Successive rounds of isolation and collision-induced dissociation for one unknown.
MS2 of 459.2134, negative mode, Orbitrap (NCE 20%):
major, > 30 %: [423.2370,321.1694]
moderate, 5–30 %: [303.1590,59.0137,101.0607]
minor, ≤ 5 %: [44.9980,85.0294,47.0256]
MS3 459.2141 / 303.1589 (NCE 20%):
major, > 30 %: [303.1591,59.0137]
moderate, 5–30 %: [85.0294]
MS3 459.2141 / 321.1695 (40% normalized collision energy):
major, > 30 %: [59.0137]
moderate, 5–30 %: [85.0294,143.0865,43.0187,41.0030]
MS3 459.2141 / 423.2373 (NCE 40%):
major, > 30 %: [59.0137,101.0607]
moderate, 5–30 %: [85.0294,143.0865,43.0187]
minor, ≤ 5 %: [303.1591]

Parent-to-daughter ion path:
C23H36ClO7-, minus C5H13ClO3 gives C18H23O4-
C23H36ClO7-, minus C5H11ClO2 gives C18H25O5-
C23H36ClO7-, minus ClH gives C23H35O7-
{"adduct": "[M+Cl]-", "formula": "C23H36O7", "smiles": "CCC(C)C(=O)OC1CC(O)C=C2C=CC(C)C(CCC(O)CC(O)CC(=O)O)C21", "name": "pravastatin", "main_family": "Trichocomaceae"}
